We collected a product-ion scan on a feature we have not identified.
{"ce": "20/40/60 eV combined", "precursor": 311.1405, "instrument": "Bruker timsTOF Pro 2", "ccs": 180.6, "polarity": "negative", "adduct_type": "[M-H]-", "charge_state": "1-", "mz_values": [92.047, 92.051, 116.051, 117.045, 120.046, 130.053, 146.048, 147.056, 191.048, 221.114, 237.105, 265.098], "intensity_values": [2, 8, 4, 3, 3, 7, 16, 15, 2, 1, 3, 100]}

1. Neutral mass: 312.1474
2. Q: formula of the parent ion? C18H19N2O3-
3. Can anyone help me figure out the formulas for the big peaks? 265.098 C16H13N2O2-, 147.056 C8H7N2O-, 146.048 C8H6N2O-, 130.053 C5H8NO3-, 120.046 C7H6NO-, 116.051 C8H6N-, 92.051 C6H6N-
4. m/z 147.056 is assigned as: C8H7N2O-
5. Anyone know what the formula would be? C18H20N2O3
6. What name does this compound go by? ethyl 2-[(6-methylpyridin-3-yl)formamido]-3-phenylpropanoate
7. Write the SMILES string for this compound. CCOC(=O)C(Cc1ccccc1)NC(=O)c1ccc(C)nc1
